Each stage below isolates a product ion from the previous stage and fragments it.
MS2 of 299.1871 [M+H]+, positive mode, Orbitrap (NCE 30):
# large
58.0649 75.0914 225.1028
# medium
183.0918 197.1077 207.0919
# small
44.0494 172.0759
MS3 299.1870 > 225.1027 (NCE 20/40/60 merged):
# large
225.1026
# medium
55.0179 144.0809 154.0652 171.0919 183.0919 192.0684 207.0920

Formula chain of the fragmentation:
C17H23N4O+ -(C3H10N2)-> C14H13N2O+
Question: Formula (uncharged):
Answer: C17H22N4O
Question: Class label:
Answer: Substituted pyrroles
Question: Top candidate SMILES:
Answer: C=CC(=O)Nc1cccc(-c2c[nH]cc2CN(C)CCN)c1
